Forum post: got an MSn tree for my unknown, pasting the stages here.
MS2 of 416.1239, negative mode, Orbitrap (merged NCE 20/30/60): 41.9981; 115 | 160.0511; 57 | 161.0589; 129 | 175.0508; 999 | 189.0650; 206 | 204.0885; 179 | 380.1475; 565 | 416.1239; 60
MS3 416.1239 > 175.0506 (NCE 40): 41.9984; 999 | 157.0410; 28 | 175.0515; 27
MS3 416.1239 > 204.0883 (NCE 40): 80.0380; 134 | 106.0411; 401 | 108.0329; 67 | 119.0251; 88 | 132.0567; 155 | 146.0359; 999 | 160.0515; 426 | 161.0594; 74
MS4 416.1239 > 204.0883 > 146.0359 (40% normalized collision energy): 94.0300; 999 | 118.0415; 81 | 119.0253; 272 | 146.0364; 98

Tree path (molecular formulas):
C18H19ClN7O3- -(C9H9ClN2O2)-> C9H10N5O- -(C2H6N2)-> C7H4N3O-
Question: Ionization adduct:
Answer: [M+Cl]-
Question: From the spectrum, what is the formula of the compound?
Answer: C18H19N7O3
Question: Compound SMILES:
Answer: COc1ccc(NC(=O)NCc2cccc(C(N)=O)c2)cc1-n1nnnc1C
